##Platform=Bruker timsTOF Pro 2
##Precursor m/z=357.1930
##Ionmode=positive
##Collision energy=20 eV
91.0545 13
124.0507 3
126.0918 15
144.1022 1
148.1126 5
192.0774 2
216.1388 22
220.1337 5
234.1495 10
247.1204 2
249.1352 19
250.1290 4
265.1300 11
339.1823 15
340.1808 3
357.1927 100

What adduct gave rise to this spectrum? [M+H]+. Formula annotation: C19H24N4O3. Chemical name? N-{[(3S,5R)-4-benzyl-3-(hydroxymethyl)-5-methylmorpholin-3-yl]methyl}pyrimidine-2-carboxamide. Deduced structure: CC1COCC(CO)(CNC(=O)c2ncccn2)N1Cc1ccccc1.
